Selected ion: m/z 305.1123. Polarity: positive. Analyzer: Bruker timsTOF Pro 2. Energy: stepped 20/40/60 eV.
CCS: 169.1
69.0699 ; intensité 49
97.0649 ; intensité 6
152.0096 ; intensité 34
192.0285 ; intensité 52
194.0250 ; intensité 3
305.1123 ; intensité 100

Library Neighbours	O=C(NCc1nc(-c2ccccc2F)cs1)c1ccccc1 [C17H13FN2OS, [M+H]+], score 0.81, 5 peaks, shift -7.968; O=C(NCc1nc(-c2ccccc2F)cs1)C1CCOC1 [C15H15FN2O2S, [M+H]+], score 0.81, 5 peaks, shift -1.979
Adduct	[M+H]+
Neutral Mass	304.1046
Formula	C16H17FN2OS
Fragments	192.0285 C10H7FNS+, 97.0649 C6H9O+, 69.0699 C5H9+
Name	N-{[4-(2-fluorophenyl)-1,3-thiazol-2-yl]methyl}-1-methylcyclobutane-1-carboxamide
Smiles	CC1(C(=O)NCc2nc(-c3ccccc3F)cs2)CCC1
